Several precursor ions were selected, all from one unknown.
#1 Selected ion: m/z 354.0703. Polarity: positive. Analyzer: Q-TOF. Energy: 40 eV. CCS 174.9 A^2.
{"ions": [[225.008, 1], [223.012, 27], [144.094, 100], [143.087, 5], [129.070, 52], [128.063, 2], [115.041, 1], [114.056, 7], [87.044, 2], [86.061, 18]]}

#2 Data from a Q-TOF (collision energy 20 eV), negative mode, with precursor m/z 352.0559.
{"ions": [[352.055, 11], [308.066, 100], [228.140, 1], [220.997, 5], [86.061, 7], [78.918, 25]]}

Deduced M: 353.0630 from 354.0703 as [M+H]+; 353.0632 from 352.0559 as [M-H]-.
Which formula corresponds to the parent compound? C16H20BrNO3. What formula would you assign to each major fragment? from the [M-H]- precursor, 308.066 C15H19BrNO-, 220.997 C11H10Br-, 86.061 C4H8NO-, 78.918 Br-. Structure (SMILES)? CC(C)(C(=O)O)C(=O)NC1CCCCc2cc(Br)ccc21.
